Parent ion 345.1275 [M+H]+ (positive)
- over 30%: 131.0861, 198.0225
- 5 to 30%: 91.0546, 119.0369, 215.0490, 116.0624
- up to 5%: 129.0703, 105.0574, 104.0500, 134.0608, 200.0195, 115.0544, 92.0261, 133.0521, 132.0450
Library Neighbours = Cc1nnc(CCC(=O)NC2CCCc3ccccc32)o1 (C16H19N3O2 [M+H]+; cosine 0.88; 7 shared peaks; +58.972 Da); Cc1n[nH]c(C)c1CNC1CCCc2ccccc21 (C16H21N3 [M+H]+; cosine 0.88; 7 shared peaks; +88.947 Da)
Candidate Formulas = C12H19F3N2O6 (+2.0 ppm), C18H20N2O3S (+2.2 ppm), C11H20F3N4O3P (-6.6 ppm); 81 CHNOPSFCl formulas within 10 ppm
Formula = C18H20N2O3S
Fragments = 198.0225 C8H8NO3S+, 131.0861 C10H11+, 91.0546 C7H7+
Diagnostic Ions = 91.0546 = benzyl/tropylium
Smiles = C1(NC(=O)c2ccccc2NS(C)(=O)=O)CCCc2ccccc21
Instrument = Bruker timsTOF Pro 2
Collision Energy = stepped 20/40/60 eV
Ccs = 180.6
